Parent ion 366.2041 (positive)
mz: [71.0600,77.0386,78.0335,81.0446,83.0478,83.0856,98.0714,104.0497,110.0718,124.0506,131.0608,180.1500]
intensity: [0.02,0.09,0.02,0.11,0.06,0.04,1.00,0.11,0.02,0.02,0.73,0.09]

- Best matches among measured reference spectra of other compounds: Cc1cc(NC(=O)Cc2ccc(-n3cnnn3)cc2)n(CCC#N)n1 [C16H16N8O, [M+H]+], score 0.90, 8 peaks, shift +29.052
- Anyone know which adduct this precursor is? [M+H]+
- What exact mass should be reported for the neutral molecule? 365.1964
- Elemental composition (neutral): C19H23N7O
- Which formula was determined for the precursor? C19H24N7O+
- Assign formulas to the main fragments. 131.0608 C8H7N2+; 104.0497 C7H6N+; 98.0714 C4H8N3+; 81.0446 C4H5N2+; 77.0386 C6H5+
- IHD? 12
- What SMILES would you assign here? Cn1nc(C2CCCCC2)cc1NC(=O)Cc1ccc(-n2cnnn2)cc1
- Identity: N-(3-cyclohexyl-1-methyl-1H-pyrazol-5-yl)-2-[4-(1H-1,2,3,4-tetrazol-1-yl)phenyl]acetamide
- Which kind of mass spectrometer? Bruker timsTOF Pro 2
- CE: 60 eV
- Collision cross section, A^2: 203.1
